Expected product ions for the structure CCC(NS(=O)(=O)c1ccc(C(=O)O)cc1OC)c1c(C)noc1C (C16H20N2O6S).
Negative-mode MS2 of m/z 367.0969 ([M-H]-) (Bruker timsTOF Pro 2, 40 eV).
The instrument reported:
77.965 (rel. 0.04) "NO2S-"
78.973 (rel. 0.03) "HNO2S-"
107.037 (rel. 0.24)
153.103 (rel. 0.05) "C8H13N2O-"
153.997 (rel. 0.09) "C6H4NO2S-"
186.023 (rel. 1.00) "C7H8NO3S-"
217.065 (rel. 0.03) "C8H13N2O3S-"
Collision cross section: 198.4
